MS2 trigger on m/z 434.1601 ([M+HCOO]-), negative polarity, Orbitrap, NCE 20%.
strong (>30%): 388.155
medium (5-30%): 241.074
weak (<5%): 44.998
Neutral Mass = 389.1627
Formula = C24H23NO4
Precursor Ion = C25H24NO6-
Fragments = 388.155 C24H22NO4-
Rdbe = 14
Name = N-[3-(1-benzoylpropoxy)phenyl]-3-methoxybenzamide
Smiles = CCC(Oc1cccc(NC(=O)c2cccc(OC)c2)c1)C(=O)c1ccccc1
